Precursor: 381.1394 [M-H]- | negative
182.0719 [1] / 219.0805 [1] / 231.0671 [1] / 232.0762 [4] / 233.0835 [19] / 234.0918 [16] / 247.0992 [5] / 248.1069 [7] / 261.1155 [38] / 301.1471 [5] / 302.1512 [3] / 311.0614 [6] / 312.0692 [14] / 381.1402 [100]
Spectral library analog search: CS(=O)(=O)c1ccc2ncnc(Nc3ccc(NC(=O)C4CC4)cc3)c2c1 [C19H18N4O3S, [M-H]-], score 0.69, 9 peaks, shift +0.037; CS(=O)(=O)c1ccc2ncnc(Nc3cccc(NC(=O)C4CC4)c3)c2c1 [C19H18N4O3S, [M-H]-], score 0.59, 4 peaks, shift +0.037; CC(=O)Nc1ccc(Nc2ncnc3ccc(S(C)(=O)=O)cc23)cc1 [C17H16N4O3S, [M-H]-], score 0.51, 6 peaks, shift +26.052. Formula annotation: C20H22N4O2S. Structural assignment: CS(=O)(=O)c1ccc2ncnc(Nc3cccc(NC4CCCC4)c3)c2c1. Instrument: Bruker timsTOF Pro 2. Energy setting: stepped 20/40/60 eV. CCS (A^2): 201.7.
